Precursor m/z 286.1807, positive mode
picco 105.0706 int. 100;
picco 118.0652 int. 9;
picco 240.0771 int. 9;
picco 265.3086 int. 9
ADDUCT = [M+H-NH3]+
FORMULA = C18H26N2O2
FRAGMENTS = 118.0652 C8H8N+; 105.0706 C8H9+
SMILES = Cc1cccc(C2(C(=O)NCC(C)(C)C(N)=O)CCCC2)c1
INSTRUMENT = Bruker timsTOF Pro 2
COLLISION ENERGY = 40 eV
CCS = 175.7
